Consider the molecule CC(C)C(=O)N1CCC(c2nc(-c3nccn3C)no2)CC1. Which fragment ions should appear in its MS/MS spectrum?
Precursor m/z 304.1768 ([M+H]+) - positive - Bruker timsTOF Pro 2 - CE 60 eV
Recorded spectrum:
[81.046,2]
[82.041,3]
[82.065,4]
[84.082,20]
[93.058,3]
[94.040,5]
[94.066,13]
[96.056,5]
[108.056,7]
[112.077,9]
[123.067,100]
[124.052,8]
